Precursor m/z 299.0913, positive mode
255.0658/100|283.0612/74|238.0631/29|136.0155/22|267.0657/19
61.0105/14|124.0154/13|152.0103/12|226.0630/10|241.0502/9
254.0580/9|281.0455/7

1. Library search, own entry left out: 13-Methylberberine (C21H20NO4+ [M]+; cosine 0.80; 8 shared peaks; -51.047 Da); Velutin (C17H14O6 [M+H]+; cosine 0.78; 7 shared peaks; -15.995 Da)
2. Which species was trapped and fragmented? [M+H]+
3. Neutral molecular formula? C17H14O5
4. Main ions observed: 283.0612 C16H11O5+; 255.0658 C15H11O4+; 238.0631 C15H10O3+
5. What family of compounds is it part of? Flavonoids / O-methylated flavonoids
6. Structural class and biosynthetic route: Shikimates and Phenylpropanoids; Flavonoids; Flavones
7. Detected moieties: phenol, methoxy, benzene ring
8. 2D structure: COc1cc(O)c2c(=O)cc(-c3ccccc3)oc2c1OC
9. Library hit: Moslosooflavone
10. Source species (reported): Andrographis paniculata, Uvaria rufa, Mosla soochowensis, Mosla soochouensis and others
11. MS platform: Orbitrap ID-X
12. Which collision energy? 60% (normalized)
